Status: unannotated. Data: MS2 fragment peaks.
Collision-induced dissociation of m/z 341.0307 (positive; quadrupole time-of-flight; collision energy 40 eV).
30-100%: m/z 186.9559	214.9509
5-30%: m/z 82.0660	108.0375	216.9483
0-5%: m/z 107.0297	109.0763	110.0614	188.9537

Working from [M+H]+: M = 341.0307 - 1.0073 = 340.0234 Da.
The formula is C14H14BrFN2O2 (+3.4 ppm, RDBE 8).
Product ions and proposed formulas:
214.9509 C8H5BrFO+, loss of C6H10N2O
186.9559 C7H5BrF+, loss of C7H10N2O2
108.0375 C7H5F+, loss of C7H10BrN2O2
82.0660 C5H8N+, loss of C9H7BrFNO2
Identity: 3-bromo-N-[(2-ethyl-1,3-oxazol-4-yl)methyl]-5-fluoro-2-methylbenzamide, C14H14BrFN2O2, structure CCc1nc(CNC(=O)c2cc(F)cc(Br)c2C)co1.
